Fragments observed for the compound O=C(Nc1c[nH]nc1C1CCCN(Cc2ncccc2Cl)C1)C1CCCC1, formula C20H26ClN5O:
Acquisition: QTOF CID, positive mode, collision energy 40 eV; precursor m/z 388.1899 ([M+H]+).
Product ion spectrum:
{388.1903, 64}
{386.1746, 4}
{292.1330, 40}
{290.1176, 5}
{275.1873, 100}
{246.1611, 11}
{232.1455, 7}
{209.0850, 5}
{195.0693, 28}
{179.1301, 32}
{162.1031, 7}
{155.0379, 8}
{150.1033, 18}
{148.0877, 4}
{136.0875, 6}
{69.0709, 5}
CCS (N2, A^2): 194.8
